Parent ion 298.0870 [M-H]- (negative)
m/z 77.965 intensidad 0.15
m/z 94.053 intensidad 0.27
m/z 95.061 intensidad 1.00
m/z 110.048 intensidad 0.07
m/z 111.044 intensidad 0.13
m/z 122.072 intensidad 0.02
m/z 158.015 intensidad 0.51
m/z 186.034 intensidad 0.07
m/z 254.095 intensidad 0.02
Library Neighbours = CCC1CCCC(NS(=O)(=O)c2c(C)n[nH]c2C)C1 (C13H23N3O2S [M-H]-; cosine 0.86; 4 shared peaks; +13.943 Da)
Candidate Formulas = C12H17N3O4S (+1.0 ppm), C17H14FNO3 (-5.0 ppm), C12H14FN3O5 (+8.5 ppm); 44 CHNOPSFCl formulas within 10 ppm
Formula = C12H17N3O4S
Precursor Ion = C12H16N3O4S-
Fragments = 186.034 C6H8N3O2S-; 158.015 C5H6N2O2S-; 111.044 C6H7O2-; 95.061 C5H7N2-; 77.965 NO2S-
Smiles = c1(C)[nH]nc(C)c1S(=O)(=O)N1CC2(CCC2)C1C(=O)O
Instrument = Bruker timsTOF Pro 2
Collision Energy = 40 eV
Ccs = 171.6
